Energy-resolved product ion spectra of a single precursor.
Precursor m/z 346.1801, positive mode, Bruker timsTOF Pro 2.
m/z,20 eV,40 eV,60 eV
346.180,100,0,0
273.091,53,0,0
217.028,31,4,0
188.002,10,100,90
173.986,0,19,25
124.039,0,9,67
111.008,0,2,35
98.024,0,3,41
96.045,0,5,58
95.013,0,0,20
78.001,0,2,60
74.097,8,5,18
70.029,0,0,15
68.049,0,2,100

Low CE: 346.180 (C15H28N3O4S+) most intense. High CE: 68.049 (C4H6N+) most intense.
{"adduct": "[M+H]+", "formula": "C15H27N3O4S", "smiles": "CCN(CC)C(CNC(=O)c1ccc(S(=O)(=O)NC)o1)C(C)C", "name": "N-[2-(diethylamino)-3-methylbutyl]-5-(methylsulfamoyl)furan-2-carboxamide"}
